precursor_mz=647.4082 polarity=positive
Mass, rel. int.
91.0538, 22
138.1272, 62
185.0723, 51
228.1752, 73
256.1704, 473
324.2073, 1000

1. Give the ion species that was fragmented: [2M+H]+
2. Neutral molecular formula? C20H25N3O
3. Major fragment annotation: 324.2073 C20H26N3O+; 256.1704 C17H22NO+; 228.1752 C16H22N+
4. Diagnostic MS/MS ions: 91.0538 = benzyl/tropylium
5. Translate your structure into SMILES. O=C(c1ccc(Cn2cccn2)cc1)N1CCCC2CCCCC21
6. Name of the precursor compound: 1-{4-[(1H-pyrazol-1-yl)methyl]benzoyl}-decahydroquinoline
7. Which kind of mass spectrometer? Bruker timsTOF Pro 2
8. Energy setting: 40 eV
9. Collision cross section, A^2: 253.7
